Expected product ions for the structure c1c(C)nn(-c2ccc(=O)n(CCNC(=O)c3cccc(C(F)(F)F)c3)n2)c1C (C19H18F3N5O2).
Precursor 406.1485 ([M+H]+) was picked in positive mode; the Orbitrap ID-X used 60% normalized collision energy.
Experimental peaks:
'97.075' '9' | '145.025' '6' | '149.070' '3' | '173.020' '100' | '191.092' '19' | '216.063' '50' | '217.108' '20'
